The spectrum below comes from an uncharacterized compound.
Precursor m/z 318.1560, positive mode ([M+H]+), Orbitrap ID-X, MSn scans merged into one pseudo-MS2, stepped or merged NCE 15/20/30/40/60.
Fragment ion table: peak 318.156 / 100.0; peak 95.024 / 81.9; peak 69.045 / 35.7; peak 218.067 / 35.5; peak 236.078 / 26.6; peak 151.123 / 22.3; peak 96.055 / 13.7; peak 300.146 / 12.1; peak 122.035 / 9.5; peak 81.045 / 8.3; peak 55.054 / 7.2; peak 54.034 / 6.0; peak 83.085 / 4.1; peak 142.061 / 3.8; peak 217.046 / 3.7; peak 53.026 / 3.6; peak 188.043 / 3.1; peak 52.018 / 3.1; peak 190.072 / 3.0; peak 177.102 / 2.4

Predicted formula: C15H19N5O3
SMILES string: O=C(O)Cn1ccc(NC(=O)c2cnn(C3CCCCC3)c2)n1
